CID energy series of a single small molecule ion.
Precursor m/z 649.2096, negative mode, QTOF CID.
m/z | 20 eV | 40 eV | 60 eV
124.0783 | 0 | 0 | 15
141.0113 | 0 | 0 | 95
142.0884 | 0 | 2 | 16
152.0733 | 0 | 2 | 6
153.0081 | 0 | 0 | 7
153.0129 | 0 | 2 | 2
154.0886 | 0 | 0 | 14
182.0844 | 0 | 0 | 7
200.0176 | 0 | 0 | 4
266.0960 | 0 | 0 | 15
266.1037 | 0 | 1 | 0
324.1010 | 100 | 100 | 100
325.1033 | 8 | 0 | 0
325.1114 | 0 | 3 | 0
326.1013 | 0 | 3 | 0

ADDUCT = [2M-H]-
FORMULA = C16H20ClNO4
SMILES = Cc1cc(Cl)ccc1OCC(=O)NC1CCC(C(=O)O)CC1
